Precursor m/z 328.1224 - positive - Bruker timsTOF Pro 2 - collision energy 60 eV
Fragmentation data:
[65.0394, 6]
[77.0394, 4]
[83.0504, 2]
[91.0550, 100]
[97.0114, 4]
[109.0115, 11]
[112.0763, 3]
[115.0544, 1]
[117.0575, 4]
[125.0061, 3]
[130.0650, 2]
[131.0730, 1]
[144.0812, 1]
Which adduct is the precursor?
[M+H]+
Suggest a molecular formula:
C15H21NO5S
Give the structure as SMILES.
COCc1ccccc1S(=O)(=O)N1CCOC2(CCOC2)C1
